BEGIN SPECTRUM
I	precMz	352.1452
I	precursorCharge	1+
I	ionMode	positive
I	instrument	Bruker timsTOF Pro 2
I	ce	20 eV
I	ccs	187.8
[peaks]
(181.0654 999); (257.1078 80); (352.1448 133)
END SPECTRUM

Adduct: [M+H]+
Formula: C23H17N3O
Groups: amide, benzene ring, pyridine
Smiles: O=C(c1ccc(-c2ccccc2)cc1)N(c1ccccn1)c1ccccn1
